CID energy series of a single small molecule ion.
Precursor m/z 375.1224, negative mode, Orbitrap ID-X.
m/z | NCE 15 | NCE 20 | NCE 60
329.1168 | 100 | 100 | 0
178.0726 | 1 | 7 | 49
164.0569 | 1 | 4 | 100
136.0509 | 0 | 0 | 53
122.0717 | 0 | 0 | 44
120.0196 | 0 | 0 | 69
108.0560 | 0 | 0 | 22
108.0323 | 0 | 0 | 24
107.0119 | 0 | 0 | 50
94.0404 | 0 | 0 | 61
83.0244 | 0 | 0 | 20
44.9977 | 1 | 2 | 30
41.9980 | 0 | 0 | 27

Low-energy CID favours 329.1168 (C15H14FN6O2-), whereas high-energy CID favours 164.0569 (C6H6N5O-).
Adduct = [M+HCOO]-
Formula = C15H15FN6O2
Smiles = CCn1nnc2c(=O)n(CC(=O)NCc3ccc(F)cc3)cnc21
